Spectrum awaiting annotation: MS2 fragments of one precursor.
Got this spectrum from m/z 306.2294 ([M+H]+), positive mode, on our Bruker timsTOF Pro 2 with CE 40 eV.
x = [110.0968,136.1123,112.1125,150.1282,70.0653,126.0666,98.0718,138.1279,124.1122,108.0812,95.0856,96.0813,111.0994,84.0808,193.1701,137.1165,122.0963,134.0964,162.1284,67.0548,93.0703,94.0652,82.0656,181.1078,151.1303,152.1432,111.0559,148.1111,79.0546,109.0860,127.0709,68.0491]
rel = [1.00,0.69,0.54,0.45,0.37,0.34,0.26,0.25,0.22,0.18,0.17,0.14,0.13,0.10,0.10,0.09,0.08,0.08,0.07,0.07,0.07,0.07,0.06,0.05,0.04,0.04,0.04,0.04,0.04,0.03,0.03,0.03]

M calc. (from [M+H]+): 306.2294 - 1.0073 = 305.2221 Da
Within 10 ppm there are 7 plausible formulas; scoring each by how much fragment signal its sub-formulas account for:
C16H27N5O +1.8 ppm, 94%
C13H28FN5O2 -1.9 ppm, 56%
C14H32N3O2P -3.6 ppm, 55%
C15H31NO5 +6.2 ppm, 19%
C13H31N5OS -9.2 ppm, 55%
The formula C16H27N5O best accounts for the observed fragments, at +1.8 ppm and RDBE 6.
Fragment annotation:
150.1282 C10H16N+, loss of C6H12N4O
138.1279 C9H16N+, loss of C7H12N4O
136.1123 C9H14N+, loss of C7H14N4O
126.0666 C5H8N3O+, loss of C11H20N2
124.1122 C8H14N+, loss of C8H14N4O
112.1125 C7H14N+, loss of C9H14N4O
110.0968 C7H12N+, loss of C9H16N4O
98.0718 C4H8N3+, loss of C12H20N2O
70.0653 C4H8N+, loss of C12H20N4O
What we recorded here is 5-[(1-cyclopropyl-decahydro-1,6-naphthyridin-6-yl)methyl]-N,N-dimethyl-1,2,4-oxadiazol-3-amine, with formula C16H27N5O and SMILES CN(C)c1noc(CN2CCC3C(CCCN3C3CC3)C2)n1.
